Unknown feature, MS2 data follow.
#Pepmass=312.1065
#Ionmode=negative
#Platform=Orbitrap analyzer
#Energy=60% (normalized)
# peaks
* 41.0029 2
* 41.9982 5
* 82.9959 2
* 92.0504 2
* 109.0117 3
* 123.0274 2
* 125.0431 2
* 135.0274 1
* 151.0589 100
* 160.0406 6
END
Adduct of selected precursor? [M-H]-. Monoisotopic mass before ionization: 313.1136. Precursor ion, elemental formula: C18H18NO2S-. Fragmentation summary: 160.0406 C9H6NO2-; 151.0589 C9H11S-; 109.0117 C6H5S-; 41.9982 CNO-. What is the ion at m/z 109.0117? C6H5S-. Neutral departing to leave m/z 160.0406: C9H12S. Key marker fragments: 41.9982 = cyanate. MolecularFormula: C18H19NO2S. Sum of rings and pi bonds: 10. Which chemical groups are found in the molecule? amide, ketone, benzene ring, thiophene. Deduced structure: CC(=O)c1cccc(NC(=O)c2csc3c2CCC(C)C3)c1.
